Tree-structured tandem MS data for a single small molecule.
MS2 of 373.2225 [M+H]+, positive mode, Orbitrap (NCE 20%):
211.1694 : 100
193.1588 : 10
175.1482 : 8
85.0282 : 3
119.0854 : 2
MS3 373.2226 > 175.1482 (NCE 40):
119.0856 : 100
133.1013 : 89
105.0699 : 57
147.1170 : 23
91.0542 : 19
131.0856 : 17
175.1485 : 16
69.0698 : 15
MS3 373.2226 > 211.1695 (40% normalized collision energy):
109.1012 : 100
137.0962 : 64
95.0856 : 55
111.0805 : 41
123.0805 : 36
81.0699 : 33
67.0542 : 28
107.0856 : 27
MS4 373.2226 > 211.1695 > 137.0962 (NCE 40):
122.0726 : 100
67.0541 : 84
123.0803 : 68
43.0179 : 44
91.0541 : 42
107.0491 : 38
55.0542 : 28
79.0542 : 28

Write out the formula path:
C19H33O7+ -(C6H14O7)-> C13H19+
C19H33O7+ -(C6H10O5)-> C13H23O2+ -(C4H10O)-> C9H13O+
Formula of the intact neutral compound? C19H32O7
So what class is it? Fatty Acyls / Fatty acyl glycosides
What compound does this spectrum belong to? Megastigm-5-en-4-one 9-glucoside
What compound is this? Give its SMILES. CC1=C(CCC(C)OC2OC(CO)C(O)C(O)C2O)C(C)(C)CCC1=O
